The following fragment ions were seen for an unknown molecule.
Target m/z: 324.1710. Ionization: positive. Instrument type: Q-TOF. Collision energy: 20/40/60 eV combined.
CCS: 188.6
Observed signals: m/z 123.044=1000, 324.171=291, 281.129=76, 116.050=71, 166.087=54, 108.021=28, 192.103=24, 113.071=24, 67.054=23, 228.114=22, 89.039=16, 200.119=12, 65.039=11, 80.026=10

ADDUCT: [M+H]+
NEUTRAL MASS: 323.1634
PRECURSOR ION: C19H22N3O2+
FRAGMENTS: 281.129 C17H17N2O2+, 166.087 C9H12NO2+, 123.044 C7H7O2+, 116.050 C8H6N+
FORMULA: C19H21N3O2
RDBE: 11
GROUPS: amide; tertiary amine; nitrile; benzene ring; piperazine; furan
SMILES: C(#N)c1ccc(CN2CCN(C(=O)c3ccc(CC)o3)CC2)cc1
